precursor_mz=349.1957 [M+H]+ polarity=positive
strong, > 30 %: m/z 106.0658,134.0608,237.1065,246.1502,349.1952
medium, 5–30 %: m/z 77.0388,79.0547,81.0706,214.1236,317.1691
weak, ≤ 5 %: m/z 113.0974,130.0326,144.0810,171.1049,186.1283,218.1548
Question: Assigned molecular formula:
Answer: C19H28N2O2S
Question: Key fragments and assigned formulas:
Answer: 246.1502 C15H20NO2+, 237.1065 C12H17N2OS+, 134.0608 C8H8NO+, 106.0658 C7H8N+, 81.0706 C6H9+
Question: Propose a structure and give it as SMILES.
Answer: COC1CCC(Nc2cccc(C(=O)N3CCSCC3)c2C)CC1
Question: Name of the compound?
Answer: N-(4-methoxycyclohexyl)-2-methyl-3-(thiomorpholine-4-carbonyl)aniline
Question: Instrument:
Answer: Bruker timsTOF Pro 2
Question: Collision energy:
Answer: 20/40/60 eV combined
Question: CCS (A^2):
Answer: 190.8
